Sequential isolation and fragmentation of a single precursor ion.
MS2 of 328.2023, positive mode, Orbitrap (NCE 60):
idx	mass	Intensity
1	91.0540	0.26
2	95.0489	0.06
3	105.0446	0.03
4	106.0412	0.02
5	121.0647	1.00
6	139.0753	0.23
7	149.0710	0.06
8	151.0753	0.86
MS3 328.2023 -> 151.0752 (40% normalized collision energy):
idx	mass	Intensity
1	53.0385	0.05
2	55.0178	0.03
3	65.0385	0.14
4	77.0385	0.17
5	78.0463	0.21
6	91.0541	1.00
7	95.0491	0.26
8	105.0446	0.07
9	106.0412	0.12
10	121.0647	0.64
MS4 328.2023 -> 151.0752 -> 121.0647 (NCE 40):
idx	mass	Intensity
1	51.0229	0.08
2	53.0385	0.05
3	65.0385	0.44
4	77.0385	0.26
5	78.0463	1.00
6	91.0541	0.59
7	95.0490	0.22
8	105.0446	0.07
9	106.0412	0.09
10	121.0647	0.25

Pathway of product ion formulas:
C19H26N3O2+ -(C10H15N3)-> C9H11O2+ -(CH2O)-> C8H9O+
adduct: [M+H]+
formula: C19H25N3O2
smiles: COc1ccc(CN2CCN(Cc3ccncc3)CC2)c(OC)c1
name: 1-(2,4-dimethoxybenzyl)-4-(pyridin-4-ylmethyl)piperazine
